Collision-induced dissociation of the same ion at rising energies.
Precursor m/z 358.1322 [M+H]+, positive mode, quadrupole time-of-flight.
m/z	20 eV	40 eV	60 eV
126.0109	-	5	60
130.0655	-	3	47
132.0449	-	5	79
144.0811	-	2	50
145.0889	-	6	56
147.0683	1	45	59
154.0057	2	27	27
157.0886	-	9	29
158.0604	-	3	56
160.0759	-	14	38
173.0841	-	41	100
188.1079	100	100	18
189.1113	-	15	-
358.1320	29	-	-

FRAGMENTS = 188.1079 C12H14NO+, 160.0759 C10H10NO+, 158.0604 C10H8NO+, 157.0886 C11H11N+, 154.0057 C7H5ClNO+, 145.0889 C10H11N+, 144.0811 C10H10N+, 132.0449 C8H6NO+
FORMULA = C19H20ClN3O2
SMILES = COc1ccc2[nH]cc(C(C)CNC(=O)c3cnc(C)cc3Cl)c2c1
